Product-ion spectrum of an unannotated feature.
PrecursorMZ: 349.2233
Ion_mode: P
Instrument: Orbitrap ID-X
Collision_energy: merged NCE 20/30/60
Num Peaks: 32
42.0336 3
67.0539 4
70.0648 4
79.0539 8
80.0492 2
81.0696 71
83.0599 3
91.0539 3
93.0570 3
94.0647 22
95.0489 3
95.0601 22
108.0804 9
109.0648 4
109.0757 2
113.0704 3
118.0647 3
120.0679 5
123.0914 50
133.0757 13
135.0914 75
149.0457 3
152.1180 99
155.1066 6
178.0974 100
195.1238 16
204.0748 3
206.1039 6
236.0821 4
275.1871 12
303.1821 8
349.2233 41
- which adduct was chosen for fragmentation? [M+H]+
- Neutral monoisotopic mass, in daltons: 348.2161
- Which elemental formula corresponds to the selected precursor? C18H29N4O3+
- Assigned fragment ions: 195.1238 C9H15N4O+, 178.0974 C9H12N3O+, 152.1180 C8H14N3+, 135.0914 C8H11N2+, 123.0914 C7H11N2+, 95.0601 C5H7N2+, 94.0647 C6H8N+, 81.0696 C6H9+
- What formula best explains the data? C18H28N4O3
- Please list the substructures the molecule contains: ester, urea, pyrrolidine, pyrazole
- SMILES: CCOC(=O)C1CCC(NC(=O)N2CCC(c3cnn(C)c3)C2)CC1
